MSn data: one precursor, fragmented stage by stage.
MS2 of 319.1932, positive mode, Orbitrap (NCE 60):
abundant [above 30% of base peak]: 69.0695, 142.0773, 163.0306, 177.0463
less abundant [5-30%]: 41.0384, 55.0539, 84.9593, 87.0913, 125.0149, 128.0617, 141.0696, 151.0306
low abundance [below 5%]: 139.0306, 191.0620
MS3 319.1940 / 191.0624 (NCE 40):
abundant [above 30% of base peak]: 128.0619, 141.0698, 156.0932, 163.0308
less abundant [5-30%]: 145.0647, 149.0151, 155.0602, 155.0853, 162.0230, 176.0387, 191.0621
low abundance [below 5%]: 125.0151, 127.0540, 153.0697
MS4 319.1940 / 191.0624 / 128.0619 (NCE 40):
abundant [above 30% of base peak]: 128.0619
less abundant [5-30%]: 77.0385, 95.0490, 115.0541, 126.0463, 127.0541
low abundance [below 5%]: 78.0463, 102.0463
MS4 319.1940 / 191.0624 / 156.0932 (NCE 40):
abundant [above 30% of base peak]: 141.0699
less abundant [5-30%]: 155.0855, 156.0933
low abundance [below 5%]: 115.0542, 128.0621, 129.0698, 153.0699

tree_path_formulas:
C19H28ClN2+, minus C7H16N2 gives C12H12Cl+, minus C2H4Cl gives C10H8+
C19H28ClN2+, minus C7H16N2 gives C12H12Cl+, minus Cl gives C12H12+
adduct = [M+H]+
formula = C19H27ClN2
smiles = C1CC(C)(C)CC(c2ccc(Cl)cc2)=C1CN1CCNCC1
